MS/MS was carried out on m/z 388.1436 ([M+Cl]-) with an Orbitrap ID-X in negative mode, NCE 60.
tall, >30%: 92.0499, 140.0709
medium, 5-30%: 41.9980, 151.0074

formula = C20H23N3O3
fragments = 92.0499 C6H6N-; 41.9980 CNO-
smiles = O=C(Nc1ccccc1)NC1CCCC(OC(=O)Nc2ccccc2)C1
